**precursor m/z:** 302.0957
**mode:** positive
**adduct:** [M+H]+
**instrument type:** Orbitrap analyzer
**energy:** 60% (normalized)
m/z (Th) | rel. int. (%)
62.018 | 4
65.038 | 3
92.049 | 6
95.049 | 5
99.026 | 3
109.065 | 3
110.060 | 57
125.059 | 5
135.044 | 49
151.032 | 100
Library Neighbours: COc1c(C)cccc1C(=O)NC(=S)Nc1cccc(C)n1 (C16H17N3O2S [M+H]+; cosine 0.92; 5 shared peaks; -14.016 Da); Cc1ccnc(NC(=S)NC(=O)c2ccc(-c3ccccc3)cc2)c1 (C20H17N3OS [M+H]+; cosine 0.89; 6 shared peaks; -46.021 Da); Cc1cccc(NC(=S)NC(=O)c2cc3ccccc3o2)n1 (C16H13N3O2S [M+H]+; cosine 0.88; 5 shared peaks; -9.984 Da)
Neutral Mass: 301.0885
Candidate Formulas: C15H15N3O2S (-0.2 ppm), C12H19ClF3NS (+1.8 ppm), C10H18F2NO5P (-2.1 ppm), C10H18F3N3S2 (-3.3 ppm), C10H15F4N3OS (+4.1 ppm); 23 CHNOPSFCl formulas within 5 ppm
Formula: C15H15N3O2S
Fragments: 151.032 C7H7N2S+; 135.044 C8H7O2+; 110.060 C6H8NO+
Smiles: c1cc(OC)ccc1C(=O)NC(=S)Nc1ncccc1C
